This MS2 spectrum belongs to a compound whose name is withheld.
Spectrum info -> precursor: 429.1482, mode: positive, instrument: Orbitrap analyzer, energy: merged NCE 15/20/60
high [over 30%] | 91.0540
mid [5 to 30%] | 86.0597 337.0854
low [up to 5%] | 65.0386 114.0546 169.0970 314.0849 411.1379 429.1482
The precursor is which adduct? [M+H]+. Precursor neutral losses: C7H8 (toluene) to 337.0854. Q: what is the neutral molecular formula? C22H24N2O5S. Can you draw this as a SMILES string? CCN1C(C(=O)N2CCOCC2)=C(OCc2ccccc2)c2ccccc2S1(=O)=O.
